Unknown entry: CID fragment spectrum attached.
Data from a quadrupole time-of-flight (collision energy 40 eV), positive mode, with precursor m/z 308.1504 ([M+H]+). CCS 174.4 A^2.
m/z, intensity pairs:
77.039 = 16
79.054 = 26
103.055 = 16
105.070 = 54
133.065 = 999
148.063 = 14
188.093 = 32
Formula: C17H17N5O
Smiles: c1nc(NCc2ccc3c(c2)CCO3)c2ncn(C3CC3)c2n1
